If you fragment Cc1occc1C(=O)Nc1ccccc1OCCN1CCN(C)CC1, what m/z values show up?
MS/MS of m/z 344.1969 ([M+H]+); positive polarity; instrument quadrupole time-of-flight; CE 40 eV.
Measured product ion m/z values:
mz, rel. int., annotation
127.123, 100, C7H15N2+
84.081, 56, C5H10N+
109.029, 25, C6H5O2+
70.065, 25, C4H8N+
98.084, 15, C5H10N2+
112.100, 8, C6H12N2+
97.076, 3, C5H9N2+
Ion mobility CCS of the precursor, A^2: 178.2
